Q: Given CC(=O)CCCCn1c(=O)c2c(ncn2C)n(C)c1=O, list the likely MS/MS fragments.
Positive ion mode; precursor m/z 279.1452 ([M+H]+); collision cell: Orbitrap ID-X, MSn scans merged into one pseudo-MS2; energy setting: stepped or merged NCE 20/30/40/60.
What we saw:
42.0338: 8.9 | 43.0178: 23.3 | 67.0290: 22.6 | 99.0803: 22.1 | 108.0555: 8.0 | 138.0661: 9.9 | 181.0719: 100.0 | 279.1451: 32.5
